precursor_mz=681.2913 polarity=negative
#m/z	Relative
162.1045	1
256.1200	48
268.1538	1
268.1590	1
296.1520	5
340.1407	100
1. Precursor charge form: [2M-H]-
2. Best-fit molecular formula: C17H19N5O3
3. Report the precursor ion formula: C34H37N10O6-
4. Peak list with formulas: 340.1407 C17H18N5O3-; 296.1520 C16H18N5O-; 256.1200 C13H14N5O-
5. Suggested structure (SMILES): O=C(O)c1ccc(C(=O)N2CCCC(c3nncn3C3CC3)C2)nc1
6. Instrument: Bruker timsTOF Pro 2
7. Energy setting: 40 eV
8. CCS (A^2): 251.0
